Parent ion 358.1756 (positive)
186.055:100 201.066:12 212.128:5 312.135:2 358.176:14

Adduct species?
[M+H]+
Top-ranked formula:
C19H23N3O4
Fragment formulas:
201.066 C11H9N2O2+; 186.055 C11H8NO2+
Seeing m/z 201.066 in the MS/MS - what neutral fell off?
C8H15NO2
Rings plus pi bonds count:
10
Give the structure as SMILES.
O=C(NC1CCN(C(=O)OCC)CC1)c1c(OC)cnc2ccccc12
Instrument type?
Orbitrap ID-X
Which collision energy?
20% (normalized)
